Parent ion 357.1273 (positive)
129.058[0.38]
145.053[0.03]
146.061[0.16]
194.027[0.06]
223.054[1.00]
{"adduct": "[M+H]+", "candidate_formulas": "C11H22ClFN6O2S (+0.8 ppm), C19H20N2O3S (+1.6 ppm), C7H17F5N8OS (+9.6 ppm), C24H20OS (-9.7 ppm), C18H19F3O4 (-9.9 ppm); 99 CHNOPSFCl formulas within 10 ppm", "formula": "C19H20N2O3S", "smiles": "c1cc2c(S(=O)(=O)N(C)C(CO)c3ccc(C)cc3)cccc2cn1", "name": "N-[2-hydroxy-1-(4-methylphenyl)ethyl]-N-methylisoquinoline-5-sulfonamide", "instrument": "Bruker timsTOF Pro 2", "collision_energy": "40 eV", "ccs": "186.1"}
